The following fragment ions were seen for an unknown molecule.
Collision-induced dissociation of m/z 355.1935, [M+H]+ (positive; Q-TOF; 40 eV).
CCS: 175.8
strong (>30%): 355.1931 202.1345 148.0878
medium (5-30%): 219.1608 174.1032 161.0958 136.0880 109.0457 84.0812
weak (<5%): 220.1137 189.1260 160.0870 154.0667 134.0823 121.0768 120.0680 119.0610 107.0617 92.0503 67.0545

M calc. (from [M+H]+): 355.1935 - 1.0073 = 354.1862 Da
formula_candidates=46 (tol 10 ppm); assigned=C20H23FN4O; error=+1.8 ppm; rdbe=11
Fragment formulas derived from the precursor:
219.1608 C12H19N4+, loss of C8H5FO
109.0457 C7H6F+, loss of C13H18N4O; fluorobenzyl
84.0812 C5H10N+, loss of C15H14FN3O
The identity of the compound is O=C(Cc1ccccc1F)NCC1CCCN1c1ncnc2c1CCC2, formula C20H23FN4O.
Positional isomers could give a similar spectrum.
